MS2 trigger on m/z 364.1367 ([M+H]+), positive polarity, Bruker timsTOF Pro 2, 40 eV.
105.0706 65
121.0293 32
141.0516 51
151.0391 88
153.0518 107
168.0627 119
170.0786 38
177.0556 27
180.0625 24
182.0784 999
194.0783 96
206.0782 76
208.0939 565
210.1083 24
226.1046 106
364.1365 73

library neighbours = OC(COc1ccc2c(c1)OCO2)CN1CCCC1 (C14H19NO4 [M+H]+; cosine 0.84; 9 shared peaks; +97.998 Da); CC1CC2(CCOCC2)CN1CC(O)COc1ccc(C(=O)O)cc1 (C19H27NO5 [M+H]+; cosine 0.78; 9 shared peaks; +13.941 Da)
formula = C19H19F2NO4
rdbe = 10
smiles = C(=O)(O)c1ccc(OCC(O)CN2CCc3c(F)cc(F)cc3C2)cc1
